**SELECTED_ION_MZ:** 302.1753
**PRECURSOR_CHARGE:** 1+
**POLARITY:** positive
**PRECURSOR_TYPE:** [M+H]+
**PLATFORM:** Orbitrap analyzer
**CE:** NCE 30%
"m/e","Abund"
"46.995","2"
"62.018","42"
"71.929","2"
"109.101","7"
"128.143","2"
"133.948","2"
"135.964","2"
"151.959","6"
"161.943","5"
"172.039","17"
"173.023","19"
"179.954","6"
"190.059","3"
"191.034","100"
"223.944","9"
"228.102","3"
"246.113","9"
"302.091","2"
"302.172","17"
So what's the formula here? C18H23NO3. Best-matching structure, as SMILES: O=c1oc(C(=O)N(CCCC)CCCC)cc2ccccc12.
